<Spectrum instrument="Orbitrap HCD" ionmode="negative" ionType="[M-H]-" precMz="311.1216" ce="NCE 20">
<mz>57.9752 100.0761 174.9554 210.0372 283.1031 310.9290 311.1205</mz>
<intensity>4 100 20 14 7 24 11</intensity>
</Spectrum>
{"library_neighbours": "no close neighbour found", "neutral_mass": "312.1296", "formula": "C18H20N2OS", "fragments": "283.1031 C17H17NOS-; 210.0372 C13H8NS-; 100.0761 C5H10NO-; 57.9752 CNS-", "rdbe": "10"}
